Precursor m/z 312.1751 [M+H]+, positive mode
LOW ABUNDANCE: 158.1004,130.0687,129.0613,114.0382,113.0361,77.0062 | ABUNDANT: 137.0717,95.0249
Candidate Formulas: C13H19F2N7 (+2.6 ppm), C15H25N3O2S (+3.5 ppm), C14H27ClFNO3 (+4.7 ppm), C8H22FN9OS (+8.4 ppm); 25 CHNOPSFCl formulas within 10 ppm
Formula: C15H25N3O2S
Fragments: 137.0717 C7H9N2O+, 129.0613 C6H11NS+, 95.0249 C4H3N2O+
Groups: amide, pyrazole
Smiles: CCC1(CC)CN(C(=O)c2cnn(C(C)C)c2)CCS1=O
Instrument: Bruker timsTOF Pro 2
Collision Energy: 40 eV
Ccs: 172.8
